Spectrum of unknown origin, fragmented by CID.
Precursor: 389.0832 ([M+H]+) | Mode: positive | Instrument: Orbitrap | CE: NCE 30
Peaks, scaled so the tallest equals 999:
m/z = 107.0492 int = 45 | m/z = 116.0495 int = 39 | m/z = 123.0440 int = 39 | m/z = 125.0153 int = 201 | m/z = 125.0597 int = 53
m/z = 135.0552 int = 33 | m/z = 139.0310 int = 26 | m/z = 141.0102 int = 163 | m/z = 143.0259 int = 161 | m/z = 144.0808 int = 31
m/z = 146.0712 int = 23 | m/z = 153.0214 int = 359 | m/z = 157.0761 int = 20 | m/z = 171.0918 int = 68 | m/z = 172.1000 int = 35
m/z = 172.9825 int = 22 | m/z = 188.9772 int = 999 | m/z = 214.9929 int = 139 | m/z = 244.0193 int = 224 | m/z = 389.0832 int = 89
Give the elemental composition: C18H17ClN4O2S. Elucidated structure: Cc1ccc(Cl)cc1S(=O)(=O)N1CC(n2cc(-c3ccccc3)nn2)C1.
